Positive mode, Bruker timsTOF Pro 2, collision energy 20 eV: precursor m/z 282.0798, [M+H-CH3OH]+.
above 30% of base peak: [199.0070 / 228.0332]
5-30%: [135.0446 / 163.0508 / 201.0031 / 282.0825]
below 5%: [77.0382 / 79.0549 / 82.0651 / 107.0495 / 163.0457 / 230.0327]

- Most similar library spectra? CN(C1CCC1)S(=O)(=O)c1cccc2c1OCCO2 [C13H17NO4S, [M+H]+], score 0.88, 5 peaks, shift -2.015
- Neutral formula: C14H19NO5S
- Label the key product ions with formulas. 228.0332 C9H10NO4S+; 199.0070 C8H7O4S+; 135.0446 C8H7O2+
- Structure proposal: N1(S(=O)(=O)c2ccc(CC(=O)O)cc2)CCC(OC)CC1
